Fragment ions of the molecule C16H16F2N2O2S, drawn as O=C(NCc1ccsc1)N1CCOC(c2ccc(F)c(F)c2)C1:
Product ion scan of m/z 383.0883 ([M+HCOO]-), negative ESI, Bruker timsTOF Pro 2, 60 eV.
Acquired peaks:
big peaks (over 30%): m/z 168.0632, 113.0211
mid-size peaks (5 to 30%): m/z 166.0467, 158.0603, 155.0315, 152.0317, 148.0568, 141.0151, 139.0363, 130.0678, 127.0367, 123.0250, 93.0144
small peaks (up to 5%): m/z 138.0032, 137.0196, 84.0440
Ion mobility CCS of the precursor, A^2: 185.6
